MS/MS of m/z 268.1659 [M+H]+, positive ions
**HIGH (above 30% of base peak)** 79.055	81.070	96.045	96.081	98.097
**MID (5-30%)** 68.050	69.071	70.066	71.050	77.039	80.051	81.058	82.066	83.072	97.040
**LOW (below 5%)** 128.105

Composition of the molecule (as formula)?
C13H21N3O3
DBE:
5
Groups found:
methoxy; urea; piperidine
Putative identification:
2-(methoxymethyl)-N-[(2-methyl-1,3-oxazol-5-yl)methyl]piperidine-1-carboxamide
Structure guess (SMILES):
COCC1CCCCN1C(=O)NCc1cnc(C)o1
Instrument:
Bruker timsTOF Pro 2
Collision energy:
60 eV
CCS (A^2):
164.0
